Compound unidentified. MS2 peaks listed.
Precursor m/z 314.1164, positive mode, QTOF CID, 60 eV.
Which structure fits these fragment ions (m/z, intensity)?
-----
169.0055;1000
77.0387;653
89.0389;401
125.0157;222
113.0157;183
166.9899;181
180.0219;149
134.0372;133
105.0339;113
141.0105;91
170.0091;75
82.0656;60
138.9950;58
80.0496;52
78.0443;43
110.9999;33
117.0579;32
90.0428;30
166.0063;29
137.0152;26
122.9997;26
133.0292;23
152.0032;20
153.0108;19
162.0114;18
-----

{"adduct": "[M+H]+", "precursor_ion": "C15H21ClNO4+", "fragments": "180.0219 C9H7ClNO+; 169.0055 C8H6ClO2+; 166.9899 C8H4ClO2+; 125.0157 C7H6Cl+; 113.0157 C6H6Cl+; 105.0339 C7H5O+; 89.0389 C7H5+; 77.0387 C6H5+", "formula": "C15H20ClNO4", "smiles": "COCC1CC(OC)CN1Cc1c(Cl)cccc1C(=O)O"}
